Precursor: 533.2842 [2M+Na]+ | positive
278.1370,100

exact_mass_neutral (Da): 255.1471
Formula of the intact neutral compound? C13H21NO4
Report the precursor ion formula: C26H42N2NaO8+
Instrument: Bruker timsTOF Pro 2
Energy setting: 20/40/60 eV combined
Collision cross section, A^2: 221.8
